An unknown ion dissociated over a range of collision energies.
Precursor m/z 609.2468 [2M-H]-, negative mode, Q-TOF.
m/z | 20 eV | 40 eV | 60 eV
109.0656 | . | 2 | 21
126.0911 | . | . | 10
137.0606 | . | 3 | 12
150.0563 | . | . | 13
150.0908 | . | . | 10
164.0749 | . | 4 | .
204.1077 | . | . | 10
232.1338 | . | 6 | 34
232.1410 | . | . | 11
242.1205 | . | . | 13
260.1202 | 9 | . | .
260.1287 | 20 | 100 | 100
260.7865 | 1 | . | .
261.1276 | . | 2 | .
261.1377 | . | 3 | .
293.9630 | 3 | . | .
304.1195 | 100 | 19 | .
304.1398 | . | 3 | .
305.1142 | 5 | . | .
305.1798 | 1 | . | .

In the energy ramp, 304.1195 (C16H18NO5-) starts as the base peak and 260.1287 (C15H18NO3-) ends as it.
Assigned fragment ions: 304.1195 C16H18NO5-, 260.1287 C15H18NO3-, 232.1338 C14H18NO2-, 150.0908 C9H12NO-, 150.0563 C8H8NO2-, 137.0606 C8H9O2-, 126.0911 C7H12NO-, 109.0656 C7H9O-. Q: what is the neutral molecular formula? C16H19NO5. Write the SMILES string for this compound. O=C(C1OCC2CCCC21)N1CCc2occc2C1C(=O)O.
